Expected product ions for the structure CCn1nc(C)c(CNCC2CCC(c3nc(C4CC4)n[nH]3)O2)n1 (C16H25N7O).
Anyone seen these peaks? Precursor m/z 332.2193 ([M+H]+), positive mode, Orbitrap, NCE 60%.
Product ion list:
m/z 124.0867=100 <C6H10N3+>, 96.0553=60 <C4H6N3+>, 112.0993=10, 42.0337=7 <C2H4N+>, 84.0805=6 <C5H10N+>, 114.0659=6, 68.0492=5 <C4H6N+>
